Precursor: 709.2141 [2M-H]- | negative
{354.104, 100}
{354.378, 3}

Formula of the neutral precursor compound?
C17H17N5O2S
DBE:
12
MS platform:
Bruker timsTOF Pro 2
Energy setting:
20 eV
CCS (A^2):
249.5
